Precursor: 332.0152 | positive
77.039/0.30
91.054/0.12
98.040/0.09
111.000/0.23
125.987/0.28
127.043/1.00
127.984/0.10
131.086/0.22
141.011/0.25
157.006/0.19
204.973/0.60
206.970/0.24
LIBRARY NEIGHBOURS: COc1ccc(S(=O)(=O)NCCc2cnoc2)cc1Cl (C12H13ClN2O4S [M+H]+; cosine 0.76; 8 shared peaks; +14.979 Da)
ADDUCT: [M+H]+
NEUTRAL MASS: 331.0081
CANDIDATE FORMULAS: C13H11ClFNO4S (-0.6 ppm), C10H5F3N5O3P (-0.9 ppm), C9H9F3NO7P (+3.2 ppm), C11H8ClF2N5OS (-8.1 ppm); 88 CHNOPSFCl formulas within 10 ppm
FORMULA: C13H11ClFNO4S
FRAGMENTS: 204.973 C7H6ClO3S+; 111.000 C6H4Cl+; 98.040 C5H5FN+; 91.054 C7H7+; 77.039 C6H5+
DIAGNOSTIC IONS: 77.039 = phenyl
RDBE: 8
GROUPS: phenol; methoxy; aniline nitrogen; sulfonamide; benzene ring; aryl fluoride; aryl chloride
SMILES: COc1ccc(S(=O)(=O)Nc2c(O)cccc2F)cc1Cl
INSTRUMENT: Bruker timsTOF Pro 2
COLLISION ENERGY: 20/40/60 eV combined
CCS: 172.1
